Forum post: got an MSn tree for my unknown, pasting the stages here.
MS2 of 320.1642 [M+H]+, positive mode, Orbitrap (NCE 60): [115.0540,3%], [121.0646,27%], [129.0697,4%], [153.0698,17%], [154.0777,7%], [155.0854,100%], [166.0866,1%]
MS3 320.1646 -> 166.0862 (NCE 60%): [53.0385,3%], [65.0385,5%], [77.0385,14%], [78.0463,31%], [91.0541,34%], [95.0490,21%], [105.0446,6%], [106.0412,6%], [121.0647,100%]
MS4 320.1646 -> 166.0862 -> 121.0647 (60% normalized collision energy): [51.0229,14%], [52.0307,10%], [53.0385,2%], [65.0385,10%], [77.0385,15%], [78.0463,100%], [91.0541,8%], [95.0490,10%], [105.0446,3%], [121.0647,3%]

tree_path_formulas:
C21H22NO2+ -(C12H10)-> C9H12NO2+ -(CH3NO)-> C8H9O+
Which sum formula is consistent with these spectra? C21H21NO2. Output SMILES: COc1ccc(CC(=O)NC(C)c2ccc3ccccc3c2)cc1.
